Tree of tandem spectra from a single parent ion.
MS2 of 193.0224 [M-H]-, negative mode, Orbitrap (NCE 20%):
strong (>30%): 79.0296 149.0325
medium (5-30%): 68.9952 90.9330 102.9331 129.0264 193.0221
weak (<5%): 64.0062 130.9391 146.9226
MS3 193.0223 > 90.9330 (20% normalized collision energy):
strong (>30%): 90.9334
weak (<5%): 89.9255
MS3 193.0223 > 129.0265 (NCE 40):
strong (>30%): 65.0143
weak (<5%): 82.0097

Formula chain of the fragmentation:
C6H4F3N2O2- -(CHFO2)-> C5H3F2N2-
formula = C6H5F3N2O2
smiles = Cn1nc(C(F)(F)F)cc1C(=O)O
